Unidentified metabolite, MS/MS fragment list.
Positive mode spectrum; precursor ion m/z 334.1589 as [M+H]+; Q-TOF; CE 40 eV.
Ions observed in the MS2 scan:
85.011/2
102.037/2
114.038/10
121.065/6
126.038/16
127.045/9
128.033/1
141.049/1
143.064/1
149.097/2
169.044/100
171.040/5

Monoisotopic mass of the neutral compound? 333.1511. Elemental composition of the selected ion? C17H24N3O2S+. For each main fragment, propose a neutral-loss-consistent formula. 169.044 C7H9N2OS+; 127.045 C6H9NS+; 126.038 C6H8NS+; 121.065 C8H9O+; 114.038 C5H8NS+. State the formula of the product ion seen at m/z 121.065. C8H9O+. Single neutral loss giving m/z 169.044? C10H15NO. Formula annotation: C17H23N3O2S. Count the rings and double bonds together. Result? 8. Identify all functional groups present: methoxy; urea; benzene ring; thiazole. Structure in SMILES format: COc1cccc(CC(C)NC(=O)NCc2sc(C)nc2C)c1.
